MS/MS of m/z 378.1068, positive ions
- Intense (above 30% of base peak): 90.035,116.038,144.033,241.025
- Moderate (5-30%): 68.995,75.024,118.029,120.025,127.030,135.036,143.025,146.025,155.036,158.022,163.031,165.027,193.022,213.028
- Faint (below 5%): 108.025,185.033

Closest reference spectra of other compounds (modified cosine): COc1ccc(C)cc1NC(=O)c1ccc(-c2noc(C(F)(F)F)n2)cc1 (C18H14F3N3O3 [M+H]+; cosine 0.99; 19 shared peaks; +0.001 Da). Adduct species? [M+H]+. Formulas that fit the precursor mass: C15H16ClN7O3 (-2.1 ppm), C18H14F3N3O3 (+2.1 ppm), C16H19N5O2S2 (+4.0 ppm), C12H17ClFN7O4 (-5.1 ppm), C11H24ClN3O7S (-7.5 ppm); 131 CHNOPSFCl formulas within 10 ppm. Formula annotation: C18H14F3N3O3. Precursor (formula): C18H15F3N3O3+. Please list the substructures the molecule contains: amide; methoxy; benzene ring; trifluoromethyl. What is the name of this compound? N-(2-methoxy-4-methylphenyl)-4-[5-(trifluoromethyl)-1,2,4-oxadiazol-3-yl]benzamide. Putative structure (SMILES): COc1cc(C)ccc1NC(=O)c1ccc(-c2noc(C(F)(F)F)n2)cc1. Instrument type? Bruker timsTOF Pro 2. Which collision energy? 60 eV. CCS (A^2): 189.8.
